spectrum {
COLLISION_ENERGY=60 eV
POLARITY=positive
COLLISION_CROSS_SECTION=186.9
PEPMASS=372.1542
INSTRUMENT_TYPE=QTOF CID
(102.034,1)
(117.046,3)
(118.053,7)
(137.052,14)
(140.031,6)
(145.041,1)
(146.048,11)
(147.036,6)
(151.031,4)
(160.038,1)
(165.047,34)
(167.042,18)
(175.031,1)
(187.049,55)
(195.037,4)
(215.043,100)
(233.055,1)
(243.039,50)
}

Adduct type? [M+H]+. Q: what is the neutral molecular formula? C17H20F3N3O3. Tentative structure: COCC1(C)CCN(C(=O)c2ccc3c(c2)[nH]c(=O)n3CC(F)(F)F)C1.
